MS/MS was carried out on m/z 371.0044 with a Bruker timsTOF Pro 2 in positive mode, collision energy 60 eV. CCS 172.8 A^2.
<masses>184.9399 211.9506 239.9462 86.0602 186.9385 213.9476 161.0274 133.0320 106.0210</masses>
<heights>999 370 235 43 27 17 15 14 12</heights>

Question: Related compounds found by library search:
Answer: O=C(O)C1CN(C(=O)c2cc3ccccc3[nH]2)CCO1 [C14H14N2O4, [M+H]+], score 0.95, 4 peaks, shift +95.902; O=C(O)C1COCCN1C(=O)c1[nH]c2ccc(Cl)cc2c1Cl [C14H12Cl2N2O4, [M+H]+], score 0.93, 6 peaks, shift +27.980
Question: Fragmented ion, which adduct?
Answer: [M+H]+
Question: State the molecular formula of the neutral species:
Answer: C14H12BrFN2O4
Question: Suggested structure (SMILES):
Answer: O=C(O)C1CN(C(=O)c2cc3c(F)cc(Br)cc3[nH]2)CCO1
